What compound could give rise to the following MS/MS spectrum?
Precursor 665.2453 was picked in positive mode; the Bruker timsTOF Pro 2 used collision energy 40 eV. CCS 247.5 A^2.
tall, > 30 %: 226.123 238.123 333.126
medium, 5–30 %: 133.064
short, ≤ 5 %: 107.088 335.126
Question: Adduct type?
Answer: [2M+H]+
Question: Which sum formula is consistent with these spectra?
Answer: C17H20N2O3S
Question: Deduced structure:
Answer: Cc1cc(C)cc(C(=O)Nc2ccc(CNS(C)(=O)=O)cc2)c1
